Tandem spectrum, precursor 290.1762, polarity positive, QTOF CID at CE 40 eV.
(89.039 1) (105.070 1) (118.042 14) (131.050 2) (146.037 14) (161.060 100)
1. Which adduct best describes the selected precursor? [M+H]+
2. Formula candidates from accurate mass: C17H23NO3 (+3.9 ppm), C15H25F2NS (+4.7 ppm), C14H27NO3S (-7.8 ppm), C10H20FN7O2 (+9.2 ppm); 12 CHNOPSFCl formulas within 10 ppm
3. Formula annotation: C17H23NO3
4. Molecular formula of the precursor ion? C17H24NO3+
5. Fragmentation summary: 161.060 C10H9O2+; 146.037 C9H6O2+; 118.042 C8H6O+
6. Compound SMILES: CCOC1CCN(Cc2cc3cc(OC)ccc3o2)CC1
